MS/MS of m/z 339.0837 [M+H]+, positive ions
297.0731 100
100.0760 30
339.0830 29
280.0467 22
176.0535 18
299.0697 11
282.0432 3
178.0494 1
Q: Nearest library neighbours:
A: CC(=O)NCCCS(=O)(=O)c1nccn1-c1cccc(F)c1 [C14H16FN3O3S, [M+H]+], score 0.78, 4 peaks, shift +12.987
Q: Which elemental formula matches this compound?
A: C15H18N2O3S2
Q: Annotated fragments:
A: 297.0731 C13H17N2O2S2+; 280.0467 C13H14NO2S2+; 176.0535 C10H10NS+; 100.0760 C5H10NO+
Q: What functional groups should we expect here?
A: amide, sulfone, benzene ring, thiazole
Q: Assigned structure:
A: CC(=O)NCCCS(=O)(=O)c1nc(-c2ccc(C)cc2)cs1
Q: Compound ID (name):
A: N-(3-{[4-(4-methylphenyl)-1,3-thiazol-2-yl]sulfonyl}propyl)acetamide
Q: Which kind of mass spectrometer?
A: Bruker timsTOF Pro 2
Q: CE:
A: 20 eV
Q: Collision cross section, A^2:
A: 173.2
